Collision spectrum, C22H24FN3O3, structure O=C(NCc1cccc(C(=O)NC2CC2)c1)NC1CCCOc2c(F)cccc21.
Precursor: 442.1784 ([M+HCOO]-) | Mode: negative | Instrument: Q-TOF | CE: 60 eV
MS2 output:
BEGIN PEAKS
104.050(7%) <C7H6N->
111.025(100%) <C6H4FO->
136.021(5%) <C7H3FNO->
138.037(35%) <C7H5FNO->
139.020(4%)
163.057(13%) <C10H8FO->
187.088(9%) <C11H11N2O->
215.082(9%) <C12H11N2O2->
END PEAKS
